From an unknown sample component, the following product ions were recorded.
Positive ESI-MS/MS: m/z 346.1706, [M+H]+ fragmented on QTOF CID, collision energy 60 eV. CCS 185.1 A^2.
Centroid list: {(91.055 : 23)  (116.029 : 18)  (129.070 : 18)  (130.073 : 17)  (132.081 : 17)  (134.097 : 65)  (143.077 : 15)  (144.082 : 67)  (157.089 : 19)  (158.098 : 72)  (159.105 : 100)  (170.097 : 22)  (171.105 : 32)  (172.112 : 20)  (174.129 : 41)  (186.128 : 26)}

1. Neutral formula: C17H23N5OS
2. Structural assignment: C(C(=O)Nc1nnc(C)s1)N1CCCC1c1cccc(N(C)C)c1
